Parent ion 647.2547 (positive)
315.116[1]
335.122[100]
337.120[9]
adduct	[2M+Na]+
neutral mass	312.1319
formula	C12H22F2N2O3S
instrument	Bruker timsTOF Pro 2
collision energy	stepped 20/40/60 eV
ccs	245.1
